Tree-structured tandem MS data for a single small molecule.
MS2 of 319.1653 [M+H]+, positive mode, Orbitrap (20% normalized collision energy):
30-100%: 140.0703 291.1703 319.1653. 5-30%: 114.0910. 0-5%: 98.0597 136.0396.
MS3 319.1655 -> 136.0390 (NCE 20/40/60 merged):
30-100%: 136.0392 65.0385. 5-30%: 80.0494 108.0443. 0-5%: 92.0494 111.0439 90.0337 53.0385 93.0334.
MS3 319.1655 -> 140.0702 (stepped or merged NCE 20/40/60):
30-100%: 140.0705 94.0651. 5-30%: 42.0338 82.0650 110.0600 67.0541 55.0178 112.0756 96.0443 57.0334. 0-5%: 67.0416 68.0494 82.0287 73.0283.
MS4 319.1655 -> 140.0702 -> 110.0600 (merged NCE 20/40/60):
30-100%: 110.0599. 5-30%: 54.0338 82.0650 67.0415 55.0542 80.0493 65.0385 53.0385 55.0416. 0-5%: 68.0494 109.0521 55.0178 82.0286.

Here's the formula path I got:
C17H23N2O4+ -(C10H17NO2)-> C7H6NO2+
C17H23N2O4+ -(C10H13NO2)-> C7H10NO2+ -(CH2O)-> C6H8NO+
Formula	C17H22N2O4
Smiles	CCCOc1ccccc1N1C(=O)CC(N2CCOCC2)C1=O
